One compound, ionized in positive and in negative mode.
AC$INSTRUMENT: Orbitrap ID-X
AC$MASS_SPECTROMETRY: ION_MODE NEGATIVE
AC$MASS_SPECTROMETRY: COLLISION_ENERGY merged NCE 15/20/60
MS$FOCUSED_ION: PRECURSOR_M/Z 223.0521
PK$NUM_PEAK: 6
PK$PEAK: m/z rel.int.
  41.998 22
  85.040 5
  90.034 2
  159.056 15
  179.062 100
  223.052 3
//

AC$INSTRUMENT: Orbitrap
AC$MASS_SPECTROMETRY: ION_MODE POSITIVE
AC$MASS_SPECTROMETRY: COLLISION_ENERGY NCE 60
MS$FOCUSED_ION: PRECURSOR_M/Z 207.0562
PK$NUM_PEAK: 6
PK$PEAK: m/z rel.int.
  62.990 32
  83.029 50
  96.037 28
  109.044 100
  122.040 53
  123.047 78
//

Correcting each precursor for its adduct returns 224.0594 from 223.0521 as [M-H]-; 224.0595 from 207.0562 as [M+H-H2O]+.
Formula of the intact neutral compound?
C10H9FN2O3
MS2 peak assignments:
from the [M-H]- precursor, 179.062 C9H8FN2O-; 159.056 C9H7N2O-; 85.040 C3H5N2O-; 41.998 CNO-
Structure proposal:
Fc1ccc(N2CCNC2=O)cc1C(=O)O
Name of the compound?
2-fluoro-5-(2-oxoimidazolidin-1-yl)benzoic acid
